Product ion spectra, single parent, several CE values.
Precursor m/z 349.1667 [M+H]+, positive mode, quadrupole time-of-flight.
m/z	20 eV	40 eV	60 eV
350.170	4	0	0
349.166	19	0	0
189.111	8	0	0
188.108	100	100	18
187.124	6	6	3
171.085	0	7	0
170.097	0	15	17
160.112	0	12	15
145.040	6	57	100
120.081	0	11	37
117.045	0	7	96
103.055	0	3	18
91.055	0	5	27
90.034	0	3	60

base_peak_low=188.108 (C12H14NO+); base_peak_high=145.040 (C8H5N2O+)
Which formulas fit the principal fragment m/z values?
188.108 C12H14NO+, 170.097 C12H12N+, 160.112 C11H14N+, 145.040 C8H5N2O+, 120.081 C8H10N+, 117.045 C7H5N2+, 103.055 C8H7+, 91.055 C7H7+
Formula:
C20H20N4O2
Translate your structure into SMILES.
O=C(NC(CN1CCCC1=O)c1ccccc1)c1cccc2cn[nH]c12
